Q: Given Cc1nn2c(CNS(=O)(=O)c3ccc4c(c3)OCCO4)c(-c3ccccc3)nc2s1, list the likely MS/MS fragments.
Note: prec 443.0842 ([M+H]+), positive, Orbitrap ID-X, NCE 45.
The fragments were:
146.0600 2
163.0503 3
187.0325 20
199.0060 7
202.0435 7
203.0514 2
216.0593 33
228.0593 100
443.0844 6
